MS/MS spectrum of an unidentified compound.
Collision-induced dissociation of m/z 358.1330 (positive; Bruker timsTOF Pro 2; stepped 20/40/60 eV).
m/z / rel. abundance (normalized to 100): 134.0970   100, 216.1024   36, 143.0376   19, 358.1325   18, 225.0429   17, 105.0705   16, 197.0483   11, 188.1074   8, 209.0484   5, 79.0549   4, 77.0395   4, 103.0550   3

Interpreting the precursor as [M+H]+ gives M = 358.1330 - 1.0073, i.e. 357.1257 Da.
Formula: C19H20ClN3O2, +3.7 ppm, RDBE 11 (one of 72 candidates at 10 ppm).
Reading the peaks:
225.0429 C10H10ClN2O2+, loss of C9H11N
216.1024 C13H14NO2+, loss of C6H7ClN2
143.0376 C6H8ClN2+, loss of C13H13NO2
134.0970 C9H12N+, loss of C10H9ClN2O2
105.0705 C8H9+, loss of C11H12ClN3O2
Pieces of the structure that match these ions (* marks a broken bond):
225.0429 *C(=O)CC(*)C(=O)N(C)c1ccc(Cl)cn1
216.1024 *C(=O)C1CC(=O)N(c2cccc(C)c2C)C1
143.0376 *N(C)c1ccc(Cl)cn1
134.0970 *CN(*)c1cccc(C)c1C
ID: Cc1cccc(N2CC(C(=O)N(C)c3ccc(Cl)cn3)CC2=O)c1C  FORMULA: C19H20ClN3O2
